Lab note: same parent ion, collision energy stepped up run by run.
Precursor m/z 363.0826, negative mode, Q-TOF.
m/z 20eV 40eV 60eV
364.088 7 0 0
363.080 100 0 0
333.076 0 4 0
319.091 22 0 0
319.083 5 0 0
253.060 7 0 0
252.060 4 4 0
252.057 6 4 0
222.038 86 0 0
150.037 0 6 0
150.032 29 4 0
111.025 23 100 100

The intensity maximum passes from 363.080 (C17H16FN2O4S-) at low energy to 111.025 (C6H4FO-) at high energy.
{"adduct": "[M-H]-", "formula": "C17H17FN2O4S", "smiles": "Cc1nc(COc2ccc(F)cc2)sc1C(=O)N1CCC(C(=O)O)C1"}
